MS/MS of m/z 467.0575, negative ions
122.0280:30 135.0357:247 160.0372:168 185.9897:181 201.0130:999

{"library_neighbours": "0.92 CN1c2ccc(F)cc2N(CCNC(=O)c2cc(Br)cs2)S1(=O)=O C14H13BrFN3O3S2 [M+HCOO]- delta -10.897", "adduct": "[M+Cl]-", "candidate_formulas": "C17H16F4N4O3S (+0.4 ppm), C24H17ClN2O4 (+1.0 ppm), C10H20ClF3N4O9 (+2.3 ppm); 153 CHNOPSFCl formulas within 5 ppm", "formula": "C17H16F4N4O3S", "rdbe": "10", "smiles": "O=S1(=O)N(C)c2ccc(F)cc2N1CCNC(=O)Nc1ccccc1C(F)(F)F", "instrument": "Orbitrap ID-X", "collision_energy": "NCE 60%"}
